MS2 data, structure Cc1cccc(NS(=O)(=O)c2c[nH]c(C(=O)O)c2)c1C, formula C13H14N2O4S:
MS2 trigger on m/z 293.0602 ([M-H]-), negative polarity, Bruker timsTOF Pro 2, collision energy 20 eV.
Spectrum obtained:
strong (>30%): 293.0599 [C13H13N2O4S-] 249.0701 [C12H13N2O2S-]
medium (5-30%): 185.1082 183.0354 [C8H9NO2S-] 172.9787 [C5H3NO4S-] 128.9893 [C4H3NO2S-]
weak (<5%): 145.0770 120.0824 [C8H10N-]
CCS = 160.6
